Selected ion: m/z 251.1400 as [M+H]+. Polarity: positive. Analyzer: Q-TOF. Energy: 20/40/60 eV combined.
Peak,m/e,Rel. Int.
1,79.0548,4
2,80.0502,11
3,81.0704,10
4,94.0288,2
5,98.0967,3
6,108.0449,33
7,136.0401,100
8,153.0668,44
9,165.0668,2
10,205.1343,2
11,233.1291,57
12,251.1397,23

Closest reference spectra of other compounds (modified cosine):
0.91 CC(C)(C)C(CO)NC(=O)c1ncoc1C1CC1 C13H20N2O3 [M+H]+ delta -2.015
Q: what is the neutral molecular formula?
C13H18N2O3
Which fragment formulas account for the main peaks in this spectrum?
233.1291 C13H17N2O2+; 153.0668 C7H9N2O2+; 136.0401 C7H6NO2+; 108.0449 C6H6NO+; 80.0502 C5H6N+
Which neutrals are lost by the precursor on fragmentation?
H2O (water) to 233.1291
Functional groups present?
amide; alcohol
Top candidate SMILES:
O=C(NC1CCCCC1O)c1ncoc1C1CC1
Name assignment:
5-cyclopropyl-N-[(1S,2S)-2-hydroxycyclohexyl]-1,3-oxazole-4-carboxamide
